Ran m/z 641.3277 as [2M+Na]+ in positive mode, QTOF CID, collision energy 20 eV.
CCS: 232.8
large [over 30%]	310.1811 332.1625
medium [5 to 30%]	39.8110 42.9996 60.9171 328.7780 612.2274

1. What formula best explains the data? C15H23N3O4
